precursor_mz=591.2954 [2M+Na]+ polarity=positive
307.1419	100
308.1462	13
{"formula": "C17H20N2O2", "instrument": "Bruker timsTOF Pro 2", "collision_energy": "20 eV", "ccs": "296.9"}
